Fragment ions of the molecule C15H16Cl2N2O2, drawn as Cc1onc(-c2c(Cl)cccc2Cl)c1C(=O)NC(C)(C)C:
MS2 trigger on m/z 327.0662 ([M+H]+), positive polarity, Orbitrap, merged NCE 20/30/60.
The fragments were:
Big peaks (above 30% of base peak)	211.9664, 271.0039
Mid-size peaks (5-30%)	43.0177, 183.9712, 253.9771, 327.0663
Small peaks (below 5%)	57.0697, 156.9602
